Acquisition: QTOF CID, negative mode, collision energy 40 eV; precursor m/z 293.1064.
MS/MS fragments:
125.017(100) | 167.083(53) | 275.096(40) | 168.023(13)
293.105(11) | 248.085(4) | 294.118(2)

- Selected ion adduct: [M-H]-
- Exact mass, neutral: 294.1135
- Precursor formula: C15H18ClN2O2-
- Assigned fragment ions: 275.096 C15H16ClN2O-, 167.083 C8H11N2O2-, 125.017 C7H6Cl-
- Formula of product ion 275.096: C15H16ClN2O-
- Detected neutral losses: H2O (water) to 275.096
- Empirical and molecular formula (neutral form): C15H19ClN2O2
- double_bond_equivalents: 7
- Detected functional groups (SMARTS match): amide; benzene ring; aryl chloride
- Give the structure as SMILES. Cc1cc(Cl)ccc1C(=O)NC1(C(N)=O)CCCCC1
